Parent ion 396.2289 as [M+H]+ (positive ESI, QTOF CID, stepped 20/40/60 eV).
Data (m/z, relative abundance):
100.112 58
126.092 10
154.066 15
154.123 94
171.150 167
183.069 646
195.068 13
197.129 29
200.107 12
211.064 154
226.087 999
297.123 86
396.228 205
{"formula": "C23H29N3O3", "smiles": "COc1ccc(Nc2ccccc2C(=O)NCCC(=O)N2CCCCCC2)cc1"}
